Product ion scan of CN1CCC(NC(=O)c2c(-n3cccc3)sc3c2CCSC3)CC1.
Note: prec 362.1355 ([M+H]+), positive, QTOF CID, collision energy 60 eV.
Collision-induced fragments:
248.020=20 <C12H10NOS2+>,202.033=100 <C11H8NOS+>,188.036=21,187.045=38 <C11H9NS+>,186.038=48 <C11H8NS+>,180.978=63 <C8H5OS2+>,174.037=65 <C10H8NS+>,173.030=22 <C10H7NS+>,154.065=30,152.983=70 <C7H5S2+>,130.065=20,80.050=21 <C5H6N+>
CCS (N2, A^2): 187.4
